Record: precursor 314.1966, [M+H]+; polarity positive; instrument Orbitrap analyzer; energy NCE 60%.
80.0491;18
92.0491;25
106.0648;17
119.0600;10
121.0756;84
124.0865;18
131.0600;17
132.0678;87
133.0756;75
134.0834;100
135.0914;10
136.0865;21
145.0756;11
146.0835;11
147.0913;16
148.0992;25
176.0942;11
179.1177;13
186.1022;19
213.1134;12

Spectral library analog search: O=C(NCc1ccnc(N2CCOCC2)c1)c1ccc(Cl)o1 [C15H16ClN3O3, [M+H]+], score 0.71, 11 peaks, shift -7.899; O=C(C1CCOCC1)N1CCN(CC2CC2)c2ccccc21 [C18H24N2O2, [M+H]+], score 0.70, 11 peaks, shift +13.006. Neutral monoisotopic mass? 313.1903. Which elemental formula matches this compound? C17H23N5O. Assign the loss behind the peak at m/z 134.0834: C9H14N3O. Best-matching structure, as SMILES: Cc1cnc(NCc2ccnc(N3CCOC(C)C3)c2)nc1C.
